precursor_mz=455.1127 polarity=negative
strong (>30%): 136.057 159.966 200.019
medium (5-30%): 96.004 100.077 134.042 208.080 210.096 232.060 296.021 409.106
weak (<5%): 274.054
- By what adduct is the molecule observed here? [M+HCOO]-
- Possible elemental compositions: C12H12F6N10 (-1.4 ppm), C19H23FN2O3S2 (+2.6 ppm), C11H25ClFN4O7P (+2.8 ppm), C26H19ClN2O (-10.0 ppm); 217 CHNOPSFCl formulas within 10 ppm
- Identify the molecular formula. C19H23FN2O3S2
- Determine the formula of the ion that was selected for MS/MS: C20H24FN2O5S2-
- Total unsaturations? 9
- 2D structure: C(=O)(NCCc1ccc(S(=O)(=O)N2CCc3cc(F)ccc32)s1)C(C)(C)C
- Instrument: Bruker timsTOF Pro 2
- Collision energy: 40 eV
- Collision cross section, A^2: 194.3
